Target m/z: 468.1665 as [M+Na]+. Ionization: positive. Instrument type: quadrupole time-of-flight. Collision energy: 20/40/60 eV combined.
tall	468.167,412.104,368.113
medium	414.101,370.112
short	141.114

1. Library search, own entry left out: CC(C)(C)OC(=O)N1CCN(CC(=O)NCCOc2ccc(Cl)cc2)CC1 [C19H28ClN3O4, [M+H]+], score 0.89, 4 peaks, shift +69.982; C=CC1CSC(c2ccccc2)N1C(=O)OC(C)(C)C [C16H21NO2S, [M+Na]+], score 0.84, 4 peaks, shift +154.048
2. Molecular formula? C23H28ClN3O4
3. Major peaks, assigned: 412.104 C19H20ClN3NaO4+, 368.113 C18H20ClN3NaO2+
4. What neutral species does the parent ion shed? C4H8 (butene) to 412.104; C5H8O2 (a Boc group, as isobutene + CO2) to 368.113
5. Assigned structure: CC(C)(C)OC(=O)NC1CCCC2CN(C(=O)c3ncoc3-c3ccccc3Cl)CC21
